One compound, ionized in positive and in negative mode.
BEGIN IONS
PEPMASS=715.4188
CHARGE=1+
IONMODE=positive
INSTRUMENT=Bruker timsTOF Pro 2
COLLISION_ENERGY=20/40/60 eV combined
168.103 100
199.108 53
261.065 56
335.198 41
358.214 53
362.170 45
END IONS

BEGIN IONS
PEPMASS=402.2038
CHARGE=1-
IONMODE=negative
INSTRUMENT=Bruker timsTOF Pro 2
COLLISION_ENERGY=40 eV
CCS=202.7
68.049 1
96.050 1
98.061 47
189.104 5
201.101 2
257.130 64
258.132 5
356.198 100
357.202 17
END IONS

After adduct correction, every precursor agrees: 357.2058 from 715.4188 as [2M+H]+; 357.2056 from 402.2038 as [M+HCOO]-.
formula: C20H27N3O3
fragments: from the [M+HCOO]- precursor, 356.198 C20H26N3O3-, 257.130 C15H17N2O2-, 189.104 C11H13N2O-, 98.061 C5H8NO-
smiles: CC(CC(=O)Nc1cccc(N2CCCCC2=O)c1)N1CCCCC1=O
name: 3-(2-oxopiperidin-1-yl)-N-[3-(2-oxopiperidin-1-yl)phenyl]butanamide
